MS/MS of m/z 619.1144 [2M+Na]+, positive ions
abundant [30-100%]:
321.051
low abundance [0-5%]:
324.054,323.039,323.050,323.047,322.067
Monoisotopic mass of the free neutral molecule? 298.0623. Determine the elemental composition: C12H14N2O5S. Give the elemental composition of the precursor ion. C24H28N4NaO10S2+. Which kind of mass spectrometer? Bruker timsTOF Pro 2. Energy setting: 40 eV. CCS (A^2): 214.0.
